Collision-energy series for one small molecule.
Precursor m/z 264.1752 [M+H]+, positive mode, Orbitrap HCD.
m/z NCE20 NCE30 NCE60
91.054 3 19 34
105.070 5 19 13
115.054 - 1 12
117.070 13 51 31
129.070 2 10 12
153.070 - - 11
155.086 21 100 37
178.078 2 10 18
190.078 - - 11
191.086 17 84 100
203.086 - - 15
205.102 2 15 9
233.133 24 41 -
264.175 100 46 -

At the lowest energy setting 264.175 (C19H22N+) is the base peak; at the highest, 191.086 (C15H11+) is.
Label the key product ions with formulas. 233.133 C18H17+; 205.102 C16H13+; 203.086 C16H11+; 191.086 C15H11+; 190.078 C15H10+; 178.078 C14H10+; 155.086 C12H11+; 153.070 C12H9+. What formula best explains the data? C19H21N. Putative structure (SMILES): CNCCCC1c2ccccc2C=Cc2ccccc21. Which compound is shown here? protriptyline.
